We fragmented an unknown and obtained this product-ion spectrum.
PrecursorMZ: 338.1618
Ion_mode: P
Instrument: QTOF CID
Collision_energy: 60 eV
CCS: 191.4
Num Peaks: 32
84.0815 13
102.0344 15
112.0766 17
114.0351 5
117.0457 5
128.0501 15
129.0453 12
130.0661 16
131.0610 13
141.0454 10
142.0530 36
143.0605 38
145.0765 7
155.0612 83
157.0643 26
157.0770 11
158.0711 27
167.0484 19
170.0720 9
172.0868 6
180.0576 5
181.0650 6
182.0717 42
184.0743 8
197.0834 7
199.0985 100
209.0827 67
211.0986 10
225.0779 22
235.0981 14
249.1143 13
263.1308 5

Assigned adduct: [M+H]+. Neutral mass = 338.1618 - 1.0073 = 337.1545 Da.
The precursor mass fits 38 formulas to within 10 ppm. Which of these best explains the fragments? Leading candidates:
C9H21FN9O2P +1.6 ppm, 76%
C18H19N5O2 +1.9 ppm, 100%
C13H17F2N9 -8.8 ppm, 84%
C16H18F3N5 +9.2 ppm, 82%
Annotation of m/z 112.0766 as C6H10NO+ requires C18H19N5O2; C13H17F2N9 cannot supply it.
Fragments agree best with C18H19N5O2, which has 12 rings plus double bonds and a +1.9 ppm error.
Assigned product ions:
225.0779 C12H9N4O+, loss of C6H11NO
209.0827 C12H9N4+, loss of C6H11NO2
199.0985 C11H11N4+, loss of C7H9NO2
182.0717 C11H8N3+, loss of C7H12N2O2
158.0711 C9H8N3+, loss of C9H12N2O2
155.0612 C10H7N2+, loss of C8H13N3O2
112.0766 C6H10NO+, loss of C12H10N4O
What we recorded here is N-[1-(3-cyanophenyl)-5-methyl-1H-pyrazol-3-yl]-3-methyl-6-oxopiperidine-3-carboxamide, with formula C18H19N5O2 and SMILES Cc1cc(NC(=O)C2(C)CCC(=O)NC2)nn1-c1cccc(C#N)c1.
